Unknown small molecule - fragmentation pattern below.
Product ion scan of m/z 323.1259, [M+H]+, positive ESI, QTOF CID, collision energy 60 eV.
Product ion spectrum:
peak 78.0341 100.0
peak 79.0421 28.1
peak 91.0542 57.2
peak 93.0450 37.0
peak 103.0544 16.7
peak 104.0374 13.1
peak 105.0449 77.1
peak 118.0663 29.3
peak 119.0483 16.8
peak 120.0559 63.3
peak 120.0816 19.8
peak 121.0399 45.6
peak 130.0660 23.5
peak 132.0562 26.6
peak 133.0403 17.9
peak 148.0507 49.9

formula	C16H14N6O2
smiles	Cc1cccc(-n2cc(C(=O)Nc3cnccc3C(N)=O)nn2)c1
